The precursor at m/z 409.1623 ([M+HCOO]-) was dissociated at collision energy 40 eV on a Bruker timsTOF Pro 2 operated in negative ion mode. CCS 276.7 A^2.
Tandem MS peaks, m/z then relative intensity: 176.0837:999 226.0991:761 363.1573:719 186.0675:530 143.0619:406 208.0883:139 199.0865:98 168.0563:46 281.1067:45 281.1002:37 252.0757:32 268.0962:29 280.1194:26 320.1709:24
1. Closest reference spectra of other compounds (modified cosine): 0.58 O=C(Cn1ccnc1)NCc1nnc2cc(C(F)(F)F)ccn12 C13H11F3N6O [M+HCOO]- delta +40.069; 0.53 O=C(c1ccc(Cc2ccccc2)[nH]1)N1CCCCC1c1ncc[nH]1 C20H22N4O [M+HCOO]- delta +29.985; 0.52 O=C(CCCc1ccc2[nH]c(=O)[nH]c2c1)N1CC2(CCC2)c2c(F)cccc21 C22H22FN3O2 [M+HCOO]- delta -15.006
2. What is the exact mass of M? 364.1648
3. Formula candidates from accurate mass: C19H20N6O2 (-1.9 ppm), C14H28F4N2S2 (+3.0 ppm), C14H26ClFN6S (+7.9 ppm), C21H26F2OS (-8.6 ppm), C13H28ClF3N4S (-9.4 ppm); 77 CHNOPSFCl formulas within 10 ppm
4. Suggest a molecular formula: C19H20N6O2
5. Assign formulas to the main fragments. 363.1573 C19H19N6O2-; 226.0991 C13H12N3O-; 208.0883 C13H10N3-; 199.0865 C12H11N2O-; 186.0675 C10H8N3O-; 176.0837 C9H10N3O-; 168.0563 C10H6N3-; 143.0619 C9H7N2-
6. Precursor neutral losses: CH2O2 (formic acid from the adduct) to 363.1573
7. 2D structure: c1ccn(-c2ccc(C(=O)NC3CCC(=O)NC3c3ccnn3C)cc2)n1
